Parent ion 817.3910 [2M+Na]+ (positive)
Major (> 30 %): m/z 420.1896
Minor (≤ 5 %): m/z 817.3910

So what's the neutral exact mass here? 397.2002
What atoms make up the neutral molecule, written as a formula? C22H27N3O4
Instrument: Bruker timsTOF Pro 2
Energy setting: 20 eV
Collision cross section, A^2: 277.3
